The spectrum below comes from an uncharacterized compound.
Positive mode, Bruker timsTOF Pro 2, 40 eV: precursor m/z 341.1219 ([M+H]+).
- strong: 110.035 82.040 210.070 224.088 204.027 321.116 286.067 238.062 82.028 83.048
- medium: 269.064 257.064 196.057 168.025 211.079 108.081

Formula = C15H15F3N4O2
Smiles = Cn1nncc1C(=O)N1CC(C)(C)Oc2ccc(C(F)(F)F)cc21
Name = 2,2-dimethyl-4-(1-methyl-1H-1,2,3-triazole-5-carbonyl)-6-(trifluoromethyl)-3,4-dihydro-2H-1,4-benzoxazine
